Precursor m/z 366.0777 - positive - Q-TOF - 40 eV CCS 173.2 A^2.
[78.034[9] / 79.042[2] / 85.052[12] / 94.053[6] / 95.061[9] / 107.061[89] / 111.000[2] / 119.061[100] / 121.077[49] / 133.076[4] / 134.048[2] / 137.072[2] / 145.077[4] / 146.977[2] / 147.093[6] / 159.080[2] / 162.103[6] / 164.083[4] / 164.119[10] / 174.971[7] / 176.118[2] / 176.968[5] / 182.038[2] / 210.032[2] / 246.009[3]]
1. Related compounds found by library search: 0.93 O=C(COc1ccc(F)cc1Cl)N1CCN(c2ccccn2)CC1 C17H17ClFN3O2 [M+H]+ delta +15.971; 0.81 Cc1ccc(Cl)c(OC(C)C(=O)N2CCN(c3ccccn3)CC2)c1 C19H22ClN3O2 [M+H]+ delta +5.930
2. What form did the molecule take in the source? [M+H]+
3. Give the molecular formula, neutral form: C17H17Cl2N3O2
4. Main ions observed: 174.971 C7H5Cl2O+; 164.119 C9H14N3+; 121.077 C7H9N2+; 119.061 C7H7N2+; 107.061 C6H7N2+; 95.061 C5H7N2+; 85.052 C4H7NO+; 78.034 C5H4N+
5. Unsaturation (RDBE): 10
6. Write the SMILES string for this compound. O=C(COc1ccc(Cl)cc1Cl)N1CCN(c2ccccn2)CC1
